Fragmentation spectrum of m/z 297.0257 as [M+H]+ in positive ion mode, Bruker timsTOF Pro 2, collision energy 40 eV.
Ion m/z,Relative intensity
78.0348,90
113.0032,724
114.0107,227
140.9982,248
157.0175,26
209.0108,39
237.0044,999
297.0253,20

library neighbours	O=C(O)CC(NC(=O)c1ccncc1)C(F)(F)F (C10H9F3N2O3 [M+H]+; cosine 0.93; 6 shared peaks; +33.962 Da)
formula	C10H8ClF3N2O3
smiles	O=C(O)CC(NC(=O)c1ccncc1Cl)C(F)(F)F
